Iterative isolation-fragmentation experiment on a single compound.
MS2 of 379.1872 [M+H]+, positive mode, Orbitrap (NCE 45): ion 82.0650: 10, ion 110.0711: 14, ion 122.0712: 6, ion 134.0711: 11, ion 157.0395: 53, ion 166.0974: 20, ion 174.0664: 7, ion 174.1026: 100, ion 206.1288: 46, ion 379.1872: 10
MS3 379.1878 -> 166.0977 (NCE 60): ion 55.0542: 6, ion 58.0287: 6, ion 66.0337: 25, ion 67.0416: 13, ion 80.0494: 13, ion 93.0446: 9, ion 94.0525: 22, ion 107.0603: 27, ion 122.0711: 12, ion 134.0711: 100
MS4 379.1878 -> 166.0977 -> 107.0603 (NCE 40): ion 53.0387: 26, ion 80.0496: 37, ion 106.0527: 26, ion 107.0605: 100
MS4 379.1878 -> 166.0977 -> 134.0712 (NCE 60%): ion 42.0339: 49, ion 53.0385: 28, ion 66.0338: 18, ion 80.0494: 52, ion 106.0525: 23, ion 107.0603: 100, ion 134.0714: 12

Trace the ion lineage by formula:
C20H23N6O2+ -(C12H11N3O)-> C8H12N3O+ -(C2H5NO)-> C6H7N2+
C20H23N6O2+ -(C12H11N3O)-> C8H12N3O+ -(CH4O)-> C7H8N3+
1. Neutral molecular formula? C20H22N6O2
2. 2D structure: COC1CC(CNC(=O)c2cnc3cnccc3c2)N(c2cc(C)ncn2)C1
